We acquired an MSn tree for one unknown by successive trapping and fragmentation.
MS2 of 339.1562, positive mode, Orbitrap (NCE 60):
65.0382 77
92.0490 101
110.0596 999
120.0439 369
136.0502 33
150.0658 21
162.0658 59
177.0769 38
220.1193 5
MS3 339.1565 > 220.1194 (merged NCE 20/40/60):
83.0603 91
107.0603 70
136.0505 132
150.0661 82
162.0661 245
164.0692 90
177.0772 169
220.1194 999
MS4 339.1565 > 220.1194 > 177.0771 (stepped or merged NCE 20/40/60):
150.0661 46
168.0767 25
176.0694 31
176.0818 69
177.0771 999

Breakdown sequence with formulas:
C17H19N6O2+ -(C7H5NO)-> C10H14N5O+ -(C2H5N)-> C8H9N4O+
What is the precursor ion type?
[M+H]+
Elemental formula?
C17H18N6O2
Predicted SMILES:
Cc1noc2ncnc(N3CCN(C(=O)Cc4ccccn4)CC3)c12
